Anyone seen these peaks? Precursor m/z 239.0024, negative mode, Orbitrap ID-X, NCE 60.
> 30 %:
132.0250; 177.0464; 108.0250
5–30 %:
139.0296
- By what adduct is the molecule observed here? [M-H]-
- Give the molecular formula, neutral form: C10H6ClFN2O2
- Double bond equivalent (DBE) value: 8
- Translate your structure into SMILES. c1(C(=O)O)cn[nH]c1-c1ccc(F)c(Cl)c1
